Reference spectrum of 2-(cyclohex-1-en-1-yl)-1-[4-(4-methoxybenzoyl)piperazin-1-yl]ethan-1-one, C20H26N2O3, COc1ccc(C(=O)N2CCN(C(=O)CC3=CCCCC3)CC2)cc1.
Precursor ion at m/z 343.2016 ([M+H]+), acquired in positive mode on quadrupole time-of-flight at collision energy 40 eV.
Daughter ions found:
Faint (<5%)	92.0262 [C6H4O+]
Moderate (5-30%)	77.0395 [C6H5+] 95.0860 [C7H11+] 107.0498 [C7H7O+]
Intense (>30%)	135.0448 [C8H7O2+]
Collision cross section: 189.9
